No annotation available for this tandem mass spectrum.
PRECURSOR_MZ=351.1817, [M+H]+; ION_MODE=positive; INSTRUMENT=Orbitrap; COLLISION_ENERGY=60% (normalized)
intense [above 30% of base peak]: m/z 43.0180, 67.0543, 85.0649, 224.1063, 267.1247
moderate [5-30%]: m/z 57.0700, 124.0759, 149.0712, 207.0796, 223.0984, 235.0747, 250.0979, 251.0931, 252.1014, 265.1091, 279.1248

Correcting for [M+H]+, the parent compound comes out at 351.1817 - 1.0073 = 350.1744 Da.
Note: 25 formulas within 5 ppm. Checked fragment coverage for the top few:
C11H24FN8O2P +0.1 ppm, 84%
C20H22N4O2 +0.4 ppm, 100%
C10H20F2N10O2 +1.6 ppm, 82%
C12H26N6O4S +2.3 ppm, 87%
C13H19FN10O +4.8 ppm, 98%
C20H22N4O2 explains the most fragment signal, so it is taken as the formula (+0.4 ppm, 12 rings plus double bonds).
Peak-by-peak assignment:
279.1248 C16H15N4O+, loss of C4H8O
267.1247 C15H15N4O+, loss of C5H8O
250.0979 C15H12N3O+, loss of C5H11NO
85.0649 C5H9O+, loss of C15H14N4O
67.0543 C5H7+, loss of C15H16N4O2
57.0700 C4H9+, loss of C16H14N4O2; butyl cation
43.0180 C2H3O+, loss of C18H20N4O
Structural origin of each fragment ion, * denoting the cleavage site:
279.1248 *CNc1nc(Nc2cccc(OC)c2)nc2ccccc12
267.1247 *Nc1nc(Nc2cccc(OC)c2)nc2ccccc12
250.0979 *c1nc(Nc2cccc(OC)c2)nc2ccccc12
85.0649 *CC1CCCO1
These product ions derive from COc1cccc(Nc2nc(NCC3CCCO3)c3ccccc3n2)c1, molecular formula C20H22N4O2.
